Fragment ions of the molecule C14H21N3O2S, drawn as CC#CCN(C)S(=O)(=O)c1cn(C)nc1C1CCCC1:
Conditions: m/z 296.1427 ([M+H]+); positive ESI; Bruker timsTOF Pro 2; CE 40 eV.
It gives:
82.0664	7	C5H8N+
83.0617	5	C4H7N2+
95.0615	6	C5H7N2+
109.0767	100	C6H9N2+
117.9966	9
120.0690	6	C7H8N2+
121.0765	5	C7H9N2+
122.0847	12	C7H10N2+
133.0767	7	C8H9N2+
141.0492	6	C6H9N2S+
145.0073	68	C4H5N2O2S+
149.1083	6	C9H13N2+
151.0332	10	C7H7N2S+
177.0489	5
202.0657	7	C7H12N3O2S+
215.0859	5	C9H15N2O2S+
CCS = 169.6
